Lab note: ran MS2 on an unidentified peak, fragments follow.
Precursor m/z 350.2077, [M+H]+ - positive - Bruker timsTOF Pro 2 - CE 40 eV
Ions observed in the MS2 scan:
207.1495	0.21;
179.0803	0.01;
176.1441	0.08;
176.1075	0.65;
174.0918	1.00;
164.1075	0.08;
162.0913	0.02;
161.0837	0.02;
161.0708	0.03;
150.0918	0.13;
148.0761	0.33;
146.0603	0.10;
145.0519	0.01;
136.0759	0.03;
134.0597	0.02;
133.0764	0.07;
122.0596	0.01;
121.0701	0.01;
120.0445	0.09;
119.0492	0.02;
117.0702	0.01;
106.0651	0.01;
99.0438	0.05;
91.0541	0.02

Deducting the [M+H]+ adduct from the precursor gives 350.2077 - 1.0073 = 349.2004 Da.
Taking C18H27N3O4 from the 28 candidates at 10 ppm (+0.8 ppm error, RDBE 7).
Taking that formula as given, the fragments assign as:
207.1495 C12H19N2O+, loss of C6H9NO3
176.1075 C11H14NO+, loss of C7H14N2O3
174.0918 C11H12NO+, loss of C7H16N2O3
150.0918 C9H12NO+, loss of C9H16N2O3
148.0761 C9H10NO+, loss of C9H18N2O3
146.0603 C9H8NO+, loss of C9H20N2O3
120.0445 C7H6NO+, loss of C11H22N2O3
Substructures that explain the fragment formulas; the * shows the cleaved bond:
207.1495 *N(C)CC1CN(CC)c2ccccc2O1
176.1075 *CC1CN(CC)c2ccccc2O1
174.0918 *CC1CN(CC)c2ccccc2O1
150.0918 *CN(CC)c1ccccc1O*
The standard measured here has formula C18H27N3O4 and structure c1cccc2c1OC(CN(C)C(=O)NCC1COCCO1)CN2CC.
